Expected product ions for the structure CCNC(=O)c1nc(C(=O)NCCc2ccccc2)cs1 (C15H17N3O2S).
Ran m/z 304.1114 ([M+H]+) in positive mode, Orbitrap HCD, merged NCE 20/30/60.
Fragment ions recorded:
>30%: 105.0696 [C8H9+], 201.0328, 129.9953, 304.1118 [C15H18N3O2S+]
5-30%: 111.9847 [C4H2NOS+], 79.0538 [C6H7+], 62.0183, 125.0053
